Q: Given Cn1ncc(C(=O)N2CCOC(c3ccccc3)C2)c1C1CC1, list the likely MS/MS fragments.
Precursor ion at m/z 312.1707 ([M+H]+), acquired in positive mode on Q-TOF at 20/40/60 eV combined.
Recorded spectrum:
- 80.051 <0.07>
- 91.055 <0.02> "C7H7+"
- 93.058 <0.04> "C6H7N+"
- 94.066 <0.10>
- 105.046 <0.09> "C6H5N2+"
- 106.054 <0.05> "C6H6N2+"
- 121.077 <0.48> "C7H9N2+"
- 123.056 <0.02> "C6H7N2O+"
- 149.072 <1.00> "C8H9N2O+"
- 225.139 <0.16>
- 312.171 <0.48> "C18H22N3O2+"
CCS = 175.8
